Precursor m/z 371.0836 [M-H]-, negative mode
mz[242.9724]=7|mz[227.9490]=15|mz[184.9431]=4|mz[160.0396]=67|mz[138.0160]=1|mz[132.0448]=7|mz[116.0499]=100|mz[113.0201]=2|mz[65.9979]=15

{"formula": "C19H14F2N2O4", "rdbe": "13", "smiles": "O=C(CNC(=O)c1ccccc1)OCc1cc(-c2ccc(F)cc2F)on1", "instrument": "Orbitrap ID-X", "collision_energy": "NCE 60%"}
